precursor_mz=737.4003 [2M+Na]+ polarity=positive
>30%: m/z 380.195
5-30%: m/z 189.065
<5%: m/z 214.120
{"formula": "C20H27N3O3", "smiles": "COc1ccc(CC2CCCN2C(=O)NC2CCN(C3CC3)C2=O)cc1", "instrument": "Bruker timsTOF Pro 2", "collision_energy": "stepped 20/40/60 eV", "ccs": "267.5"}
